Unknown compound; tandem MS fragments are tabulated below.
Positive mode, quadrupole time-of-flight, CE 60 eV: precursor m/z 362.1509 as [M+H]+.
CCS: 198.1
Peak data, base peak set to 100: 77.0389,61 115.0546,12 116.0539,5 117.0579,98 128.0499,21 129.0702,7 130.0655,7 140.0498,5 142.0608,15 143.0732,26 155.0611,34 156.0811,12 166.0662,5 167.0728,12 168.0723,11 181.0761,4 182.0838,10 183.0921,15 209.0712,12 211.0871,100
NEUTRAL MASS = 361.1426
FRAGMENTS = 211.0871 C13H11N2O+; 183.0921 C12H11N2+; 155.0611 C10H7N2+; 117.0579 C8H7N+; 77.0389 C6H5+
FORMULA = C21H19N3O3
RDBE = 14
GROUPS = ester, amide, benzene ring, pyrazole
SMILES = c1(C(=O)Oc2ccc(NC(C)=O)cc2)nn(-c2ccccc2)c2c1CCC2
